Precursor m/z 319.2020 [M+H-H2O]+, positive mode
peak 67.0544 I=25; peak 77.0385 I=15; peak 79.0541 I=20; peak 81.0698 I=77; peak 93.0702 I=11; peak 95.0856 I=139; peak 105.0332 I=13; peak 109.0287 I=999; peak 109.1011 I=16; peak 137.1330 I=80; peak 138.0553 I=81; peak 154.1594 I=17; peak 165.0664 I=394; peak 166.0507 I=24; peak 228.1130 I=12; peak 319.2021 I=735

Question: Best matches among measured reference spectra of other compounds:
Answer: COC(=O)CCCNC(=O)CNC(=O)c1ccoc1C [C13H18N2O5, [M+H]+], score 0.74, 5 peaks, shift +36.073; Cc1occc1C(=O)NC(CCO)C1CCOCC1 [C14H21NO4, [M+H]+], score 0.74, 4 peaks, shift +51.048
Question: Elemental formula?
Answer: C18H28N2O4
Question: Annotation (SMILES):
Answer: Cc1occc1C(=O)NCC(=O)NC1(CO)CC(C)CC(C)(C)C1
Question: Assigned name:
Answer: N-[1-(hydroxymethyl)-3,3,5-trimethylcyclohexyl]-2-[(2-methylfuran-3-yl)formamido]acetamide
Question: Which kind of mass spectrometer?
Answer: Bruker timsTOF Pro 2
Question: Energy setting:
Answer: 20/40/60 eV combined
Question: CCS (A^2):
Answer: 175.4
